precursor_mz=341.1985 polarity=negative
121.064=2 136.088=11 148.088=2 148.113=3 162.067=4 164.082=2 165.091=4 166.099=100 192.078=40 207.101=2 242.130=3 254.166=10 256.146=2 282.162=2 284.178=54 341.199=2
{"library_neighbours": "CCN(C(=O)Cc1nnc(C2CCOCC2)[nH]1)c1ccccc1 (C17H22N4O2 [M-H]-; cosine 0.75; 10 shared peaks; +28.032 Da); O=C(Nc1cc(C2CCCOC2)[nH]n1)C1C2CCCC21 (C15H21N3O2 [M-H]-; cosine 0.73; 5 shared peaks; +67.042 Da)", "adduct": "[M-H]-", "candidate_formulas": "C19H26N4O2 (+0.6 ppm), C13H32Cl2N6 (-2.3 ppm), C18H30O6 (+4.5 ppm), C11H27FN6O5 (+9.0 ppm); 32 CHNOPSFCl formulas within 10 ppm", "formula": "C19H26N4O2", "fragments": "284.178 C17H22N3O-, 242.130 C14H16N3O-, 192.078 C9H10N3O2-, 166.099 C8H12N3O-, 162.067 C8H8N3O-, 148.113 C10H14N-, 136.088 C7H10N3-", "smiles": "N(C)(C(=O)Cc1nnc(C2CCOCC2)[nH]1)c1cccc(C(C)C)c1", "instrument": "Bruker timsTOF Pro 2", "collision_energy": "40 eV", "ccs": "188.0"}
